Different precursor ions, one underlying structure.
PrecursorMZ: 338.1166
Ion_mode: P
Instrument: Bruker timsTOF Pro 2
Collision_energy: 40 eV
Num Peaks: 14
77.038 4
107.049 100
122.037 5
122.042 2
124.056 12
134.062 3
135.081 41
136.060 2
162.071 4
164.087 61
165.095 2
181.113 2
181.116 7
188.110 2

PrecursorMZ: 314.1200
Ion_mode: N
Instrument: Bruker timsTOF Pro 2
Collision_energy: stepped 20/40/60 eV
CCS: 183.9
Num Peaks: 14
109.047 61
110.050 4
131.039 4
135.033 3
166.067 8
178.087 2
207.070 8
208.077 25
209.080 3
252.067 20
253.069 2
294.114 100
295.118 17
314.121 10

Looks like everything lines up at 315.1274 from 338.1166 as [M+Na]+, 315.1273 from 314.1200 as [M-H]- neutral.
{"formula": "C18H18FNO3", "fragments": "from the [M-H]- precursor, 294.114 C18H16NO3-, 252.067 C15H10NO3-, 109.047 C7H6F-", "smiles": "CC(C)OC(=O)c1ccc(NC(=O)Cc2ccccc2F)cc1", "name": "propan-2-yl 4-[2-(2-fluorophenyl)acetamido]benzoate"}
